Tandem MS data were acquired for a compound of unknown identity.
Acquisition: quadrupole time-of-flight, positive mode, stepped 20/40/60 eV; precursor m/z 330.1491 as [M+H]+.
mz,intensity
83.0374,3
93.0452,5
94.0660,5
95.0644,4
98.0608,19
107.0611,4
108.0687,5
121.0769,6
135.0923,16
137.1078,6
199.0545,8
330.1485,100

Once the [M+H]+ adduct is accounted for, M = 330.1491 - 1.0073 = 329.1418 Da.
Q: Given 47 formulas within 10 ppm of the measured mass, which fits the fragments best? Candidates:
C12H17F2N7O2 +2.0 ppm, 95%
C14H23N3O4S +2.7 ppm, 100%
C15H16FN7O +5.4 ppm, 95%
In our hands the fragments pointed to C14H23N3O4S: +2.7 ppm, RDBE 5.
Product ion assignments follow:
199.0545 C8H11N2O2S+, loss of C6H13NO2
137.1078 C8H13N2+, loss of C6H11NO4S
135.0923 C8H11N2+, loss of C6H13NO4S
121.0769 C7H9N2+, loss of C7H15NO4S
108.0687 C6H8N2+, loss of C8H16NO4S
98.0608 C5H8NO+, loss of C9H16N2O3S
94.0660 C6H8N+, loss of C8H16N2O4S
Candidate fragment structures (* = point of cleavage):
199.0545 *S(=O)(=O)c1c2c(nn1C)CCCC2
137.1078 *c1c2c(nn1C)CCCC2
135.0923 *c1c2c(nn1C)CCCC2
121.0769 *c1c2c(nn1*)CCCC2
Annotated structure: 3-{[(3R,4S)-3,4-dimethoxypyrrolidin-1-yl]sulfonyl}-2-methyl-4,5,6,7-tetrahydro-2H-indazole (C14H23N3O4S), COC1CN(S(=O)(=O)c2c3c(nn2C)CCCC3)CC1OC
